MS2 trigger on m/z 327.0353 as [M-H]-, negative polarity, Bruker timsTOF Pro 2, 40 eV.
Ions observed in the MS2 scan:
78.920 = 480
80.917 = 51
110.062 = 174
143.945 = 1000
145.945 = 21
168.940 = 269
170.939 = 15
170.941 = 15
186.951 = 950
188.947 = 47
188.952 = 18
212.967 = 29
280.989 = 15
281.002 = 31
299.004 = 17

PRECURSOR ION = C13H16BrN2O3-
FRAGMENTS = 186.951 C5H4BrN2O-, 143.945 C4H3BrN-, 78.920 Br-
FORMULA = C13H17BrN2O3
RDBE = 6
GROUPS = ester, amide, piperidine, aryl bromide
NAME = ethyl 1-(4-bromo-1H-pyrrole-2-carbonyl)piperidine-3-carboxylate
SMILES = CCOC(=O)C1CCCN(C(=O)c2cc(Br)c[nH]2)C1
